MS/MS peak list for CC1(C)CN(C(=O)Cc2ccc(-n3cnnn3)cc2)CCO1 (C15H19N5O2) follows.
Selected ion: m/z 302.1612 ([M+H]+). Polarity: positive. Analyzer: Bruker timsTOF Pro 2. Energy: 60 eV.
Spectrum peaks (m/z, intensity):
- +++ [above 30% of base peak]: 131.0610
- ++ [5-30%]: 77.0396	78.0475	90.0463	103.0550	104.0504
- + [below 5%]: 89.0386	91.0543	105.0452	114.0328
